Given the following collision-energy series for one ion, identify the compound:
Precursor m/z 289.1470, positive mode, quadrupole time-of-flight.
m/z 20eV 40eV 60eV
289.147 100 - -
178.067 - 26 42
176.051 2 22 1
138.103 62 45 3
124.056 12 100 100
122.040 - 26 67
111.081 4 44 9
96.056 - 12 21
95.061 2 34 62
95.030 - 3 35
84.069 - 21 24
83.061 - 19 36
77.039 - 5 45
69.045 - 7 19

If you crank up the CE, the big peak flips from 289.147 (C15H18FN4O+) to 124.056 (C7H7FN+).
adduct	[M+H]+
fragments	178.067 C10H9FNO+; 176.051 C10H7FNO+; 138.103 C7H12N3+; 124.056 C7H7FN+; 122.040 C7H5FN+; 96.056 C4H6N3+; 95.061 C5H7N2+; 95.030 C6H4F+
formula	C15H17FN4O
smiles	CCn1cc(NC2CCN(c3ccccc3F)C2=O)cn1
name	3-[(1-ethyl-1H-pyrazol-4-yl)amino]-1-(2-fluorophenyl)pyrrolidin-2-one
